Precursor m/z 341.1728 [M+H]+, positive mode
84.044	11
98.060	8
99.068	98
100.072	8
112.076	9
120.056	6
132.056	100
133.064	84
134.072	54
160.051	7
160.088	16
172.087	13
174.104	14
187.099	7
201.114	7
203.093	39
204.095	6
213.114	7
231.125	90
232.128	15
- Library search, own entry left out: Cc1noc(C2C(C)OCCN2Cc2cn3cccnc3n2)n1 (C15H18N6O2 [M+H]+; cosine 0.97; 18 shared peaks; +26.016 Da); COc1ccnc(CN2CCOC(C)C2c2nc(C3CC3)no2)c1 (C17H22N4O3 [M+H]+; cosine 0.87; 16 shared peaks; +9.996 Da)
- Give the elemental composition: C17H20N6O2
- Which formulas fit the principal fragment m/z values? 231.125 C12H15N4O+; 134.072 C7H8N3+; 132.056 C7H6N3+
- Which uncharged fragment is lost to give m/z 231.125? C5H6N2O
- Substructures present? tertiary amine; morpholine; imidazole; pyrimidine
- Write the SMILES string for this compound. CC1OCCN(Cc2cn3cccnc3n2)C1c1nc(C2CC2)no1
- MS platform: Bruker timsTOF Pro 2
- Collision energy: 40 eV
- CCS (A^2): 178.8
